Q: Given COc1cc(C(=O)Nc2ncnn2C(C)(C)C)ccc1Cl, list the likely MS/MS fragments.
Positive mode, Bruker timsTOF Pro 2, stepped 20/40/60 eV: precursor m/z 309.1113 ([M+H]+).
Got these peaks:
{"mz_values": [253.049,235.039,169.006,141.011,125.987,111.031,111.000,77.039],
 "intensity_values": [1.00,0.23,0.77,0.17,0.13,0.06,0.12,0.11]}
